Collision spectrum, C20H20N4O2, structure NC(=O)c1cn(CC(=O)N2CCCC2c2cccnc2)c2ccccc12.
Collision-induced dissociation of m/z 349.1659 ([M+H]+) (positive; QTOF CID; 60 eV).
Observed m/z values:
```text
130.0656: 1000 C9H8N+
132.0803: 426 C9H10N+
117.0577: 396 C8H7N+
129.0579: 240 C9H7N+
161.1078: 222 C10H13N2+
92.0500: 219 C6H6N+
128.0500: 152 C9H6N+
119.0604: 81 C7H7N2+
120.0448: 74
144.0455: 66 C9H6NO+
158.0610: 55 C10H8NO+
119.0723: 47 C8H9N+
184.0400: 47 C11H6NO2+
94.0652: 45 C6H8N+
70.0656: 43 C4H8N+
120.0810: 42 C8H10N+
```
